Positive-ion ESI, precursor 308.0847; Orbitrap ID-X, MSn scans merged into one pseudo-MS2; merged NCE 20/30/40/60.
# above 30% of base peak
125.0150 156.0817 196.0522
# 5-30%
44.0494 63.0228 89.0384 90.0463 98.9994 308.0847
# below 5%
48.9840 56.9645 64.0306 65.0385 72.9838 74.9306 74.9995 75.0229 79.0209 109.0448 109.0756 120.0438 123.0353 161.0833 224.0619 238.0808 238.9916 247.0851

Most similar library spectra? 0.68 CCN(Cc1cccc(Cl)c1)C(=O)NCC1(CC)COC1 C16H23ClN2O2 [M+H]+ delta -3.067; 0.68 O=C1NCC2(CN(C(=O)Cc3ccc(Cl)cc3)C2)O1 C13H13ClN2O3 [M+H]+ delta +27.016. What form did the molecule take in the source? [M+H]+. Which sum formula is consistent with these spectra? C16H15ClFNO2. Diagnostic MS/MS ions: 125.0150 = chlorobenzyl. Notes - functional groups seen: amide; benzene ring; aryl fluoride; aryl chloride. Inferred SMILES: O=C(Cc1ccc(Cl)cc1)NCCOc1ccc(F)cc1.
